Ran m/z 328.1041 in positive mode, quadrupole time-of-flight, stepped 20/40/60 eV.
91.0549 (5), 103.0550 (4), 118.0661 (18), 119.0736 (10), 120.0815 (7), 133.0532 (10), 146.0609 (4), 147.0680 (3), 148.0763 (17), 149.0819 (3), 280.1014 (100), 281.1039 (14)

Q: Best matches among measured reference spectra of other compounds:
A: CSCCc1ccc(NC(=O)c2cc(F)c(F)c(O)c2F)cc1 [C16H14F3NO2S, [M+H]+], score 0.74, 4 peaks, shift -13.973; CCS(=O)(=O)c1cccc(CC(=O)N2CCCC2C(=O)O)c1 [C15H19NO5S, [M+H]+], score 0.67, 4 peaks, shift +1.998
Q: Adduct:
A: [M+H]+
Q: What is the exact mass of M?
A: 327.0963
Q: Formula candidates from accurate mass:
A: C15H21NO3S2 (+1.6 ppm), C12H14FN5O5 (-3.3 ppm), C16H9N9 (-3.9 ppm), C11H19ClFN3O5 (-8.9 ppm), C12H23Cl2N3OS (+9.0 ppm); 57 CHNOPSFCl formulas within 10 ppm
Q: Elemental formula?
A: C15H21NO3S2
Q: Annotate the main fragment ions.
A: 280.1014 C14H18NO3S+; 148.0763 C9H10NO+; 146.0609 C9H8NO+; 133.0532 C8H7NO+; 120.0815 C8H10N+; 119.0736 C8H9N+; 118.0661 C8H8N+; 91.0549 C7H7+
Q: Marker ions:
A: 91.0549 = benzyl/tropylium
Q: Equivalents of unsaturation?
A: 6
Q: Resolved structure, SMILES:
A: C(=O)(CS(=O)(=O)C1CCCC1)Nc1cccc(CSC)c1
